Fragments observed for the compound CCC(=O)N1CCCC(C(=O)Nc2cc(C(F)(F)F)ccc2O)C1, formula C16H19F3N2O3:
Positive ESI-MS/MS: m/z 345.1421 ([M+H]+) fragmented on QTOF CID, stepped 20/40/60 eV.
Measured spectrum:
112.0762 (100), 168.1027 (90), 84.0813 (72), 140.1073 (31), 345.1425 (22), 327.1317 (5), 242.0793 (4), 289.1160 (3), 271.1061 (3), 69.0705 (2), 254.0800 (2)
Ion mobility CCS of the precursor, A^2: 178.7
